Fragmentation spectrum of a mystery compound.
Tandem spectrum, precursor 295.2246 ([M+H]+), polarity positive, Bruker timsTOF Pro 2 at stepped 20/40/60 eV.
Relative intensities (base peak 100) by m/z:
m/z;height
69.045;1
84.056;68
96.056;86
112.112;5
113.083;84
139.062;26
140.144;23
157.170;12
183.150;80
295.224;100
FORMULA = C14H26N6O
GROUPS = tertiary amine; urea; piperidine
SMILES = CCN1CCC(CCNC(=O)NCc2ncnn2C)CC1
